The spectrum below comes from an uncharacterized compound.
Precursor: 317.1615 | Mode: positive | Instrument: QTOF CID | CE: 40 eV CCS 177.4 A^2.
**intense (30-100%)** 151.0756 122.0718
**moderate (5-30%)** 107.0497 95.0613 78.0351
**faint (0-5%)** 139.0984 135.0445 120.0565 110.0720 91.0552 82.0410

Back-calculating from [M+H]+, 317.1615 - 1.0073 yields a neutral mass of 316.1542 Da.
Accurate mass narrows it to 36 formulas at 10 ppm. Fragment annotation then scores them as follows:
C9H20N10OS 0.0 ppm, 100%
C13H21FN4O4 -1.5 ppm, 100%
C16H20N4O3 +2.2 ppm, 100%
Coverage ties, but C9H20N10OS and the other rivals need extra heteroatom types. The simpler C16H20N4O3 is right (+2.2 ppm; RDBE 9).
Assigned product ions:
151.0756 C9H11O2+, loss of C7H10N4O
122.0718 C6H8N3+, loss of C10H13NO3
110.0720 C5H8N3+, loss of C11H13NO3
107.0497 C7H7O+, loss of C9H14N4O2; hydroxybenzyl
78.0351 C5H4N+, loss of C11H17N3O3
Give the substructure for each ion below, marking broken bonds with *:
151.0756 *Cc1ccc(OC)c(OC)c1
122.0718 *C1(c2nnc[nH]2)CCC1
The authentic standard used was 2-(3,4-dimethoxyphenyl)-N-[1-(4H-1,2,4-triazol-3-yl)cyclobutyl]acetamide, C16H20N4O3, SMILES COc1ccc(CC(=O)NC2(c3nnc[nH]3)CCC2)cc1OC.
